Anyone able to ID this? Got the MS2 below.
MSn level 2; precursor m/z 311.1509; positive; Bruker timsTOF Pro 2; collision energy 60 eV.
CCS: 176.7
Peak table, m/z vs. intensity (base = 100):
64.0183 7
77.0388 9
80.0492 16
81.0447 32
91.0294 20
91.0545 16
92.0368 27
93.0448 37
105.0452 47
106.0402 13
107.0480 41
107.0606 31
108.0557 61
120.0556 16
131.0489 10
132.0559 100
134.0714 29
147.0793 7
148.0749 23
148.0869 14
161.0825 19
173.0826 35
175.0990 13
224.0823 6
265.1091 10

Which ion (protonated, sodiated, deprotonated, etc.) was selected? [M+H]+
Q: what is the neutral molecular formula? C17H18N4O2
Proposed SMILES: Cc1nc(N2CCOC(c3cccc(O)c3)C2)c2cc[nH]c2n1
